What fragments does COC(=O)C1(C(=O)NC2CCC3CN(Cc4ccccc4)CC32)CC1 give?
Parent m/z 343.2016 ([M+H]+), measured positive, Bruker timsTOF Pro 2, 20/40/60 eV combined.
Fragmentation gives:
65.0389:2 91.0545:85 108.0811:9 127.0395:4 198.1285:4 200.1440:4 325.1911:3 343.2023:100
